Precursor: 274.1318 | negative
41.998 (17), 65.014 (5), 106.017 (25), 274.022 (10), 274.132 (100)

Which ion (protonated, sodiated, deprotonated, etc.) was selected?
[M-H]-
What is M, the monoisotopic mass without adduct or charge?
275.1382
Empirical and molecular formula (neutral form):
C13H17N5O2
Which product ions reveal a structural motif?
41.998 = cyanate
2D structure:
O=c1[nH]c(N2CCC3(CCCOC3)C2)nc2[nH]ncc12
Which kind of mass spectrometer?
Orbitrap ID-X, MSn scans merged into one pseudo-MS2
Which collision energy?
stepped or merged NCE 20/40/60
